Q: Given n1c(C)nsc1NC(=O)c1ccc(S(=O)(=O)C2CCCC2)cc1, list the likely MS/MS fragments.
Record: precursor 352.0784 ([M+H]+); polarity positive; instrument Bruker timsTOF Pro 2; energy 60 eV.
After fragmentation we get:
strong (>30%): 121.029
medium (5-30%): 93.034 104.026 168.996 [C7H5O3S+]
weak (<5%): 76.032 [C6H4+] 65.039
Collision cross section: 189.5
